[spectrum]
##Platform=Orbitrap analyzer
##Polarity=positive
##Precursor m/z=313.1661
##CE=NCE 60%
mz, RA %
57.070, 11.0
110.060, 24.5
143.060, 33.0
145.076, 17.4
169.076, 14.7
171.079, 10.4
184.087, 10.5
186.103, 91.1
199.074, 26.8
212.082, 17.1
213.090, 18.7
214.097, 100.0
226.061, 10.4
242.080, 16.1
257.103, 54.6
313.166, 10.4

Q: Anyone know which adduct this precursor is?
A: [M+H]+
Q: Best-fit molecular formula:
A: C17H20N4O2
Q: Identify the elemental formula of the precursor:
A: C17H21N4O2+
Q: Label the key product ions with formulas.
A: 257.103 C13H13N4O2+; 242.080 C12H10N4O2+; 214.097 C12H12N3O+; 212.082 C12H10N3O+; 199.074 C11H9N3O+; 186.103 C11H12N3+; 184.087 C11H10N3+; 57.070 C4H9+
Q: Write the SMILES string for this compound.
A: CCC(C)NC(=O)c1cc2c(=O)n3cccc(C)c3nc2n1C
